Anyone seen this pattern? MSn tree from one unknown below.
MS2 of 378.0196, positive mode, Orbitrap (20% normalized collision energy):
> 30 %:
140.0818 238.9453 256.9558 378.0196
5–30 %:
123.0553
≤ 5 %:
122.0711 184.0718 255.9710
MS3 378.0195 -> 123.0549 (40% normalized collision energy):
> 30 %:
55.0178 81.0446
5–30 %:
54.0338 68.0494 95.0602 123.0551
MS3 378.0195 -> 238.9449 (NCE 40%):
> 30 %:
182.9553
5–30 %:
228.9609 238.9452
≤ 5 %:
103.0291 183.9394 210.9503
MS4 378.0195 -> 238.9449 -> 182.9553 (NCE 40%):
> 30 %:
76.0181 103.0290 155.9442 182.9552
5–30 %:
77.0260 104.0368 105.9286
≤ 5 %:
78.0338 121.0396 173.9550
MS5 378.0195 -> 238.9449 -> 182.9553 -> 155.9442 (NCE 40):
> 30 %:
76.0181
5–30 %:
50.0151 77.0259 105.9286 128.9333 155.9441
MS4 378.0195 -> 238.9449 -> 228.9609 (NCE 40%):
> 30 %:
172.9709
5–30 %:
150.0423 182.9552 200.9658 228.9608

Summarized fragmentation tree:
C14H13BrN5O3+ -(C8H6BrN3O2)-> C6H7N2O+
adduct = [M+H]+
formula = C14H12BrN5O3
smiles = O=C1CCC(c2noc(-c3cc(Br)cc4[nH]c(=O)[nH]c34)n2)CN1
